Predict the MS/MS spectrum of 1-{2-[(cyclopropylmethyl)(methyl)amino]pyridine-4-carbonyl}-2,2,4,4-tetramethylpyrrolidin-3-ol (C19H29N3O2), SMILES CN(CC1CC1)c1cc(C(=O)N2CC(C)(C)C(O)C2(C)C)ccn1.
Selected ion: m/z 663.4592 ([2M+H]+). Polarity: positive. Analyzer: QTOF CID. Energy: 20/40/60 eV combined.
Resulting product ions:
strong (>30%): 332.2335 [C19H30N3O2+]
medium (5-30%): 278.1865 [C15H24N3O2+]
